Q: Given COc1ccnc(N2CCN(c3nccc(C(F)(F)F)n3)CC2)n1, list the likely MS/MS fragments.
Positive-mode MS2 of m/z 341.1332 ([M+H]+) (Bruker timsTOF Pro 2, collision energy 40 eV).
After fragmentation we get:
<moz>95.0614 109.0408 152.0826 170.0532 190.0596 216.0746 341.1340</moz>
<relInt>59 92 688 73 999 111 118</relInt>
<assignment>"" "C5H5N2O+" "C7H10N3O+" "" "C7H7F3N3+" "C9H9F3N3+" "C14H16F3N6O+"</assignment>
